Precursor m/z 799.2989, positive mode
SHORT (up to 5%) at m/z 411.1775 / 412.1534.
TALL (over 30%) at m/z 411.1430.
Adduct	[2M+Na]+
Formula	C22H20N4O3
Precursor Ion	C44H40N8NaO6+
Instrument	Bruker timsTOF Pro 2
Collision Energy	20/40/60 eV combined
Ccs	274.2
